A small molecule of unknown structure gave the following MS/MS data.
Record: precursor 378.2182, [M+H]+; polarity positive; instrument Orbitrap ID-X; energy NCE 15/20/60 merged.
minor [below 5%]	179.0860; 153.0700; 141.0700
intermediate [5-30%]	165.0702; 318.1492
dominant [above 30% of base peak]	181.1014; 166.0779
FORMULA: C23H27N3O2
GROUPS: methoxy; primary amine; secondary amine; benzene ring; pyridine
SMILES: COc1nc(OCc2cccc(-c3ccccc3)c2C)ccc1CNCCN
